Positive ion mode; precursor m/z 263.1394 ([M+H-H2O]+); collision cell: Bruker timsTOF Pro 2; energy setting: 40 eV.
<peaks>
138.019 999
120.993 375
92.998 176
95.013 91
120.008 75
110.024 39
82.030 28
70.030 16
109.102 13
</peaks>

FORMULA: C14H20N2O4
PRECURSOR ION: C14H19N2O3+
FRAGMENTS: 138.019 C6H4NO3+, 120.993 C6HO3+, 120.008 C6H2NO2+, 95.013 C5H3O2+, 92.998 C5HO2+
SMILES: CC1(C)CCCC1(O)CNC(=O)c1cc(C(N)=O)co1
NAME: N2-[(1-hydroxy-2,2-dimethylcyclopentyl)methyl]furan-2,4-dicarboxamide
